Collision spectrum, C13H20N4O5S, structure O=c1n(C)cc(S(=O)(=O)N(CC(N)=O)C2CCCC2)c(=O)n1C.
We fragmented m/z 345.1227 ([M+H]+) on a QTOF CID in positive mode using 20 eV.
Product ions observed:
strong (above 30% of base peak): m/z 232.039 [C7H10N3O4S+] / 277.061 [C8H13N4O5S+]
medium (5-30%): m/z 300.102 [C12H18N3O4S+] / 203.013 [C6H7N2O4S+] / 234.035 / 141.067 [C6H9N2O2+] / 221.024
weak (below 5%): m/z 187.018 [C6H7N2O3S+] / 345.125 [C13H21N4O5S+] / 279.060
CCS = 174.8
